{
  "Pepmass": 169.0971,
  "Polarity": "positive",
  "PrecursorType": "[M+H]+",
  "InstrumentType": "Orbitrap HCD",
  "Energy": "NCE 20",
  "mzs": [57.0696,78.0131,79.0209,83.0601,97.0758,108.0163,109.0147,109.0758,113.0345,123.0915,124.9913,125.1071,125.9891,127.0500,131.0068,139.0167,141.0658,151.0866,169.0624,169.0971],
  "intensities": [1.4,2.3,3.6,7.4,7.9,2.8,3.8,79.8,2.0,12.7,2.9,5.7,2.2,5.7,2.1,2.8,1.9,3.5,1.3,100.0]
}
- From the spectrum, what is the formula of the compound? C8H12N2O2
- Structure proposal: CC(CC(=O)O)c1cnn(C)c1
